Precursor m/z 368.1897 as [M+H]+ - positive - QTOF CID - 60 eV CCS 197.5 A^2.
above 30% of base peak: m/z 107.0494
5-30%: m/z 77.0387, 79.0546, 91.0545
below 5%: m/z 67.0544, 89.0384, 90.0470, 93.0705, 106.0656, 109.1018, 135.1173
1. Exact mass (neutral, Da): 367.1817
2. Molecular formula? C19H29NO4S
3. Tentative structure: CC(CC(=O)NCc1ccc(S(=O)(=O)CCO)cc1)C1CCCCC1
